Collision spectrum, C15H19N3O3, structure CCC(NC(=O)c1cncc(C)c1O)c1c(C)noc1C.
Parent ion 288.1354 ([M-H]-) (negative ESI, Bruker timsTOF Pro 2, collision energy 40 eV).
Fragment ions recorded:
82.031 (4, C4H4NO-), 96.046 (2, C5H6NO-), 107.038 (11, C6H5NO-), 108.046 (100, C6H6NO-), 109.042 (22, C5H5N2O-), 112.076 (3, C6H10NO-), 113.061 (5), 133.041 (43, C7H5N2O-), 151.051 (100, C7H7N2O2-), 177.068 (4, C9H9N2O2-), 191.084 (9, C10H11N2O2-), 205.098 (5), 219.078 (2), 230.095 (4, C12H12N3O2-), 244.073 (4, C12H10N3O3-)
Ion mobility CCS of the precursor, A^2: 170.5
